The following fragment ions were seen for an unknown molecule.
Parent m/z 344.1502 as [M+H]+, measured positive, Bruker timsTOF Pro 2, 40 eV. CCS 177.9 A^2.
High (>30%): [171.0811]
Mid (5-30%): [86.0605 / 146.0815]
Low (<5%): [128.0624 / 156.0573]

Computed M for [M+H]+: 344.1502 - 1.0073 = 343.1429
Got 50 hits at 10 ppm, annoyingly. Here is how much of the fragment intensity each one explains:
C12H21N7O3S +0.8 ppm, 100%
C19H21NO5 +2.8 ppm, 100%
C13H22N5O4P +5.8 ppm, 100%
Tie-break: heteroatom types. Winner C19H21NO5 (+2.8 ppm, RDBE 10); runner-up C12H21N7O3S needs more element kinds.
Going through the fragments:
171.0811 C12H11O+, loss of C7H11NO4
146.0815 C6H12NO3+, loss of C13H10O2
128.0624 C10H8+, loss of C9H14NO5
86.0605 C4H8NO+, loss of C15H14O4
Cleaved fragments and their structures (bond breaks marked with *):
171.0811 *Cc1cccc2ccc(OC)cc12
146.0815 *N1CCOC(C(=O)OC)C1
128.0624 *c1ccc2cccc(*)c2c1
86.0605 *C1CN(*)CCO1
Record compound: methyl 4-[2-(7-methoxynaphthalen-1-yl)acetyl]morpholine-2-carboxylate [C19H21NO5] C1COC(C(=O)OC)CN1C(=O)Cc1cccc2ccc(OC)cc12
